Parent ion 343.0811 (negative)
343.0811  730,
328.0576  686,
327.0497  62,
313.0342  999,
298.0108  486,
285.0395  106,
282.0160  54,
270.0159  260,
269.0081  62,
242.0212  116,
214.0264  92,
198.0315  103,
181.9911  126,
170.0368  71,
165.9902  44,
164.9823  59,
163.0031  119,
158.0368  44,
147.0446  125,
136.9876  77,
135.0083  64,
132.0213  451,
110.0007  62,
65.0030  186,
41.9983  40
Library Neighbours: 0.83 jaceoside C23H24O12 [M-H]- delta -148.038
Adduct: [M-H]-
Candidate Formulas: C7H17F4N4O5P (+3.2 ppm), C18H16O7 (-3.6 ppm), C13H20Cl2F2N2O2 (+4.0 ppm), C13H13N8O2P (-4.5 ppm); 54 CHNOPSFCl formulas within 5 ppm
Formula: C18H16O7
Fragments: 328.0576 C17H12O7-; 313.0342 C16H9O7-; 163.0031 C8H3O4-; 147.0446 C9H7O2-; 132.0213 C8H4O2-
Smiles: COc1ccc(-c2cc(=O)c3c(O)c(OC)c(O)cc3o2)cc1OC
Name: Eupatilin
Reported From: Chrysanthemum indicum, Artemisia argyi, Centaurea cuneifolia, among others
Instrument: Orbitrap ID-X, MSn scans merged into one pseudo-MS2
Collision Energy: stepped or merged NCE 20/30/40/60
